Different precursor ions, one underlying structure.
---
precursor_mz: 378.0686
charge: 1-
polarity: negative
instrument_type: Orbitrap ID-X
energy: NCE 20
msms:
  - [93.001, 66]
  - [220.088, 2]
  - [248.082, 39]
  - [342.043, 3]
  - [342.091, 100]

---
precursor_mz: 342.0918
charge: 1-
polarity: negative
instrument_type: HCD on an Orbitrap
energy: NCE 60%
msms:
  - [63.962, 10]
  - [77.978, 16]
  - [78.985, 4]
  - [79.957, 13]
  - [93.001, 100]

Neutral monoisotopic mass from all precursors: 343.0992 from 378.0686 as [M+Cl]-, 343.0991 from 342.0918 as [M-H]-.
formula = C17H17N3O3S
fragments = from the [M-H]- precursor, 93.001 C2H5O2S-, 79.957 O3S-, 78.985 CH3O2S-, 77.978 CH2O2S-, 63.962 O2S-
smiles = CS(=O)(=O)CC(=O)NCc1ccc(-n2cnc3ccccc32)cc1
